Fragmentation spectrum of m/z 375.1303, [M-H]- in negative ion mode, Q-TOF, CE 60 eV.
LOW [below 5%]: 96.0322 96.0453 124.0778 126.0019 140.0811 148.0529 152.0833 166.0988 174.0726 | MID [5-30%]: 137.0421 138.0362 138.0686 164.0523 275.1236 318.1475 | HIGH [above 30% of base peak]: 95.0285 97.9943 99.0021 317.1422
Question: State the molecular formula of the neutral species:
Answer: C18H21FN4O2S
Question: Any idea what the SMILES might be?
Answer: CC(C(=O)Nc1nccs1)N1CCCN(C(=O)c2ccc(F)cc2)CC1
